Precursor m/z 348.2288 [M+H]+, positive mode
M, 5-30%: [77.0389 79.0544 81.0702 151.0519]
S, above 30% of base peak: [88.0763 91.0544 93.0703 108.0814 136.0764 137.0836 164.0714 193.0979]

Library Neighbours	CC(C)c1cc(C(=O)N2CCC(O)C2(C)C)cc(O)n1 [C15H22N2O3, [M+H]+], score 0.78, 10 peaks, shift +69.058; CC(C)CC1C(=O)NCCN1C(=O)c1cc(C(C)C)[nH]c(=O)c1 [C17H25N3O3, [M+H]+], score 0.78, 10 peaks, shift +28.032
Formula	C19H29N3O3
Fragments	193.0979 C10H13N2O2+, 164.0714 C9H10NO2+, 137.0836 C8H11NO+, 136.0764 C8H10NO+, 93.0703 C7H9+
Smiles	CC(C)c1cc(C(=O)N2CCC(C)(N3CCOCC3)CC2)cc(O)n1
Instrument	Bruker timsTOF Pro 2
Collision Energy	60 eV
Ccs	187.7
